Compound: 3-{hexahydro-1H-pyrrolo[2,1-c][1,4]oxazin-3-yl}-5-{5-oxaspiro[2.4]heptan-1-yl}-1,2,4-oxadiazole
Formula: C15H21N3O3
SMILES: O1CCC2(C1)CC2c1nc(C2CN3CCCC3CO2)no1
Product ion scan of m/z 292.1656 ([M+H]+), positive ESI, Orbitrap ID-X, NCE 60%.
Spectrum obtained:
96.0807[1.00] [C6H10N+]  126.0912[0.32] [C7H12NO+]
98.0963[0.28] [C6H12N+]  55.0178[0.09] [C3H3O+]
151.0866[0.08] [C8H11N2O+]  168.1132[0.07] [C8H14N3O+]
70.0650[0.06] [C4H8N+]  55.0542[0.06] [C4H7+]
69.0698[0.04] [C5H9+]  71.0603[0.04]
124.0756[0.03] [C7H10NO+]  83.0491[0.03] [C5H7O+]
54.0338[0.02] [C3H4N+]  44.0495[0.02] [C2H6N+]
67.0542[0.02] [C5H7+]
